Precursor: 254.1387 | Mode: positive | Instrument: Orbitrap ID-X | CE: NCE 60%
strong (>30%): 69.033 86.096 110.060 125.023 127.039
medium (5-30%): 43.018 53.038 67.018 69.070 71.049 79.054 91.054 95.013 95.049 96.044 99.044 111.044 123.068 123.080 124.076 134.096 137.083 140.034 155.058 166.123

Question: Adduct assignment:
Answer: [M+H]+
Question: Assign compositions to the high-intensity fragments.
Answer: 127.039 C6H7O3+; 125.023 C6H5O3+; 110.060 C6H8NO+; 86.096 C5H12N+; 69.033 C4H5O+
Question: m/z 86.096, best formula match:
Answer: C5H12N+
Question: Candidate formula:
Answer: C13H19NO4
Question: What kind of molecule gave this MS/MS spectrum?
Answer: Pyranones and derivatives
Question: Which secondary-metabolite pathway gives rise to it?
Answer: Polyketides / Cyclic polyketides
Question: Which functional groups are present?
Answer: amide, methoxy
Question: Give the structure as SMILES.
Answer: CCC(C)C(NC(C)=O)c1cc(OC)cc(=O)o1
Question: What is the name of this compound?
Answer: Campyrone A
Question: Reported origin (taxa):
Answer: Aspergillus niger
